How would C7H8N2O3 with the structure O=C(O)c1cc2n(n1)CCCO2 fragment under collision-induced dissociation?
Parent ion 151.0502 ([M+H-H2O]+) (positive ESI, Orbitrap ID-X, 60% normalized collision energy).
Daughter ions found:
5-30%: 40.018 41.039 [C3H5+] 93.045 [C5H5N2+] 53.002 95.024 [C4H3N2O+]
above 30% of base peak: 68.013 67.029 [C3H3N2+]
